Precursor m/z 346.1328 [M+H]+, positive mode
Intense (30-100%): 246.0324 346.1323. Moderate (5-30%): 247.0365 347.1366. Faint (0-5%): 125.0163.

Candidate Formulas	C8H21ClFN9OS (-2.1 ppm), C16H16F5N3 (-2.7 ppm), C18H20ClN3O2 (+3.2 ppm), C10H25Cl2N7S (-4.0 ppm), C13H20FN5O3S (-4.5 ppm); 65 CHNOPSFCl formulas within 10 ppm
Formula	C18H20ClN3O2
Smiles	CN(C(=O)c1ccc(=O)n(Cc2ccccc2Cl)c1)C1CCNC1
Instrument	Bruker timsTOF Pro 2
Collision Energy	20 eV
Ccs	186.9
